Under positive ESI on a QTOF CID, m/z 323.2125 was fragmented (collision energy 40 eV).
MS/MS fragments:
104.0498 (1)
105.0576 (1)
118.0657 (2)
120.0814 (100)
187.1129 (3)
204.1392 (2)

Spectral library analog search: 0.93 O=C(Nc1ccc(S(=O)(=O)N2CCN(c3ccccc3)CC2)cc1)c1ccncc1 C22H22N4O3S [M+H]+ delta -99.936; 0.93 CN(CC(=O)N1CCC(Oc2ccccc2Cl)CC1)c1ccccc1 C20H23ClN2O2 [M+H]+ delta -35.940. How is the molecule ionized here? [M+H]+. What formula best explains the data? C21H26N2O. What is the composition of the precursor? C21H27N2O+. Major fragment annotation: 120.0814 C8H10N+. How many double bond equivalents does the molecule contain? 10. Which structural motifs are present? amide, benzene ring, pyridine. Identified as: 4-cyclohexyl-N-[2-(pyridin-4-yl)propyl]benzamide. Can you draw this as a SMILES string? CC(CNC(=O)c1ccc(C2CCCCC2)cc1)c1ccncc1.
